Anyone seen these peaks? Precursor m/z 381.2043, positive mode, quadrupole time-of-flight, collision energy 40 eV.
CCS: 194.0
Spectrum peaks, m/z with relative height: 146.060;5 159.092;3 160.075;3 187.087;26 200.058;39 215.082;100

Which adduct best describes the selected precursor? [M+H]+. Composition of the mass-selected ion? C20H25N6O2+. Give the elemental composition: C20H24N6O2. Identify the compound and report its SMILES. COc1ccccc1-c1nn(C)cc1C(=O)N1CCC(Cn2cncn2)CC1.
